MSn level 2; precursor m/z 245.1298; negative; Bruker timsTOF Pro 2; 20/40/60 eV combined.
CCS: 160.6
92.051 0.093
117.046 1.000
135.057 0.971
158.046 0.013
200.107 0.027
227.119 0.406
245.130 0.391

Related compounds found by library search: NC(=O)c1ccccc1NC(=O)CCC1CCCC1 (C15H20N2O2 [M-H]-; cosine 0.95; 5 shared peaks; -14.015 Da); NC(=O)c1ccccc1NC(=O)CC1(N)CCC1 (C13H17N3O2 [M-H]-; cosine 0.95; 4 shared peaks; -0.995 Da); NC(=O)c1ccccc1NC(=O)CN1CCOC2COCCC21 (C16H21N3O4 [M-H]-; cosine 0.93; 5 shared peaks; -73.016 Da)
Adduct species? [M-H]-
Candidate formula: C14H18N2O2
Functional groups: amide, benzene ring
Putative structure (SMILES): NC(=O)c1ccccc1NC(=O)CC1CCCC1
